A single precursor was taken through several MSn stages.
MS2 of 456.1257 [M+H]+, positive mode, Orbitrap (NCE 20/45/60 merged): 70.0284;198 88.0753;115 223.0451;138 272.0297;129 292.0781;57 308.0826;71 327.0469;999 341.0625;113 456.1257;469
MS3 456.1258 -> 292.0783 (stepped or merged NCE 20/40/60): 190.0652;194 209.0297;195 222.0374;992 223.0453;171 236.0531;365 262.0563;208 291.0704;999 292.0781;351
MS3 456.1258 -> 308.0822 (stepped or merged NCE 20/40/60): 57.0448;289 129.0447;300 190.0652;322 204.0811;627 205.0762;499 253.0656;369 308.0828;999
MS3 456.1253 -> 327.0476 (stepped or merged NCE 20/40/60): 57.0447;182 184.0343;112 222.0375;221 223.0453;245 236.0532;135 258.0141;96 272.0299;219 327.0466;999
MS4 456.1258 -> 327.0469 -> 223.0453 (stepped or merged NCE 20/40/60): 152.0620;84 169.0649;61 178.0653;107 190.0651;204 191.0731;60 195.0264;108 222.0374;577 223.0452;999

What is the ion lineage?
C22H23ClN5O2S+ -(C6H11NO2)-> C16H12ClN4S+ -(C2H3ClN3)-> C14H9NS+
FORMULA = C22H22ClN5O2S
CLASS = Thienodiazepines
SMILES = Cc1nnc2n1-c1sc(CCC(=O)N3CCOCC3)cc1C(c1ccccc1Cl)=NC2
NAME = Apafant
